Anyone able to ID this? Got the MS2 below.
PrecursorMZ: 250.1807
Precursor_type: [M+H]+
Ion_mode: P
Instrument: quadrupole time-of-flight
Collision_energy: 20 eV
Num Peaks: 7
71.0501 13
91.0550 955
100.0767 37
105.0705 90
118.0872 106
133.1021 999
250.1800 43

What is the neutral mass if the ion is [M+H]+? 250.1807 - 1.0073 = 249.1734 Da.
Candidate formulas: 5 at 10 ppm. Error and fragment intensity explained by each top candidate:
C8H23N7S -0.6 ppm, 0%
C15H23NO2 +2.2 ppm, 100%
C12H24FNO3 -2.4 ppm, 7%
C10H24ClN5 +5.6 ppm, 0%
C8H20FN7O +8.4 ppm, 48%
m/z 118.0872 fits C5H12NO2+ from C15H23NO2 but has no sub-formula in C8H20FN7O.
The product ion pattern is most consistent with C15H23NO2 (mass error +2.2 ppm, RDBE 5).
The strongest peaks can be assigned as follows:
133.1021 C10H13+, loss of C5H11NO2
118.0872 C5H12NO2+, loss of C10H12
105.0705 C8H9+, loss of C7H15NO2
100.0767 C5H10NO+, loss of C10H14O
91.0550 C7H7+, loss of C8H17NO2; benzyl/tropylium
Confirmed: N(CC1(O)CCOC1)C(c1ccccc1)C(C)C (C15H23NO2).
